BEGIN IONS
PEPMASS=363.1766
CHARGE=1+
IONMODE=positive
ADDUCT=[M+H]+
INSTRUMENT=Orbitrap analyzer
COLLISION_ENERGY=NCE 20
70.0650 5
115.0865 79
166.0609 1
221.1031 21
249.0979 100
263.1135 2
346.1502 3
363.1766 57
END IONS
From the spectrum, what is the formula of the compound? C16H22N6O4. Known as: protirelin. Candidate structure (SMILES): NC(=O)C1CCCN1C(=O)C(Cc1cnc[nH]1)NC(=O)C1CCC(=O)N1. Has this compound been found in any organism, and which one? Homo sapiens.
